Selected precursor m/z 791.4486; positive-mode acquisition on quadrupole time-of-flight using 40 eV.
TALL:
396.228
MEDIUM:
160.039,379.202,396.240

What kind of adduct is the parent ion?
[2M+H]+
Neutral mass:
395.2209
Suggest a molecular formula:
C23H29N3O3
For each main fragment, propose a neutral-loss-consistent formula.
396.228 C23H30N3O3+, 379.202 C23H27N2O3+, 160.039 C9H6NO2+
Annotated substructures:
amide, methoxy, urea, benzene ring, piperidine
Canonical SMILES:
C(Cc1ccc(OC)cc1)C1CCN(C(=O)c2ccc(CNC(N)=O)cc2)CC1
Structure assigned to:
[(4-{4-[2-(4-methoxyphenyl)ethyl]piperidine-1-carbonyl}phenyl)methyl]urea
